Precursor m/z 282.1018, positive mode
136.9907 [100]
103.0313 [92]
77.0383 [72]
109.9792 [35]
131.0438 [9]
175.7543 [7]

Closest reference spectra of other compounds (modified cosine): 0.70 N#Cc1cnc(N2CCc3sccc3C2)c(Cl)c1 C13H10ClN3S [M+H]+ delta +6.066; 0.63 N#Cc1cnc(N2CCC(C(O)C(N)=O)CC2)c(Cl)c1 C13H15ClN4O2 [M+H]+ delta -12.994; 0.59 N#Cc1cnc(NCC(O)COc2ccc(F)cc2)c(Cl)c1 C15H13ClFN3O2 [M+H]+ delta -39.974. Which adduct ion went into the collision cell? [M+H]+. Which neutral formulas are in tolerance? C12H21Cl2NO2 (-1.5 ppm), C13H16ClN3O2 (+5.0 ppm), C10H20ClN3O2S (-6.9 ppm); 25 CHNOPSFCl formulas within 10 ppm. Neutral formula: C13H16ClN3O2. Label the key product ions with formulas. 136.9907 C6H2ClN2+; 109.9792 C5HClN+; 77.0383 C6H5+. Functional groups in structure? alcohol, nitrile, pyridine, pyrrolidine, aryl chloride. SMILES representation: N#Cc1cnc(N2CCC(C(CO)CO)C2)c(Cl)c1. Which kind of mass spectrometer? Bruker timsTOF Pro 2. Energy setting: 60 eV. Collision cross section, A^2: 161.7.
